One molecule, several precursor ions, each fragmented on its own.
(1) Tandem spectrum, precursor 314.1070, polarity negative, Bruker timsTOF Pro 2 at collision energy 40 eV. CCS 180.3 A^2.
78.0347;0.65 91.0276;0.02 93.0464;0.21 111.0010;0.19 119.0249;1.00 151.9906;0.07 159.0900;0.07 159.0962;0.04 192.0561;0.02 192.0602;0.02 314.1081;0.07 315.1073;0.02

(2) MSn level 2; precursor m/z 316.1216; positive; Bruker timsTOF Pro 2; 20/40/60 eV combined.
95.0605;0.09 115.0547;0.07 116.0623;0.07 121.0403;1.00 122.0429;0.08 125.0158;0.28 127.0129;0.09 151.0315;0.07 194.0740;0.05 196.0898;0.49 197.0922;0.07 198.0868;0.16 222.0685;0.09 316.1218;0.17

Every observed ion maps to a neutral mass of 315.1143 from 314.1070 as [M-H]-, 315.1143 from 316.1216 as [M+H]+.
FORMULA: C17H18ClN3O
FRAGMENTS: from the [M-H]- precursor, 119.0249 C6H3N2O-, 111.0010 C6H4Cl-, 93.0464 C5H5N2-, 78.0347 C5H4N-
SMILES: O=C(Nc1ccncc1)N1CCCCC1c1cccc(Cl)c1
